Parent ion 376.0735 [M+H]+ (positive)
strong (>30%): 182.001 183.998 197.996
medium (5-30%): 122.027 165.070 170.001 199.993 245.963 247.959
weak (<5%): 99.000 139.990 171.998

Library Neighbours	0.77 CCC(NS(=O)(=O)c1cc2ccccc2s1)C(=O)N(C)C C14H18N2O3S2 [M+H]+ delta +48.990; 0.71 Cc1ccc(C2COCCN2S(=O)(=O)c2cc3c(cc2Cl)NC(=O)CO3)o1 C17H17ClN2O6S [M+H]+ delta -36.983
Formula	C14H18ClN3O5S
Fragments	245.963 C8H5ClNO4S+; 170.001 C7H5ClNO2+; 122.027 C3H8NO2S+
Smiles	c1(S(=O)(=O)N(CC)CC(=O)NCC)cc2c(cc1Cl)NC(=O)CO2
Instrument	Bruker timsTOF Pro 2
Collision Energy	40 eV
Ccs	182.0
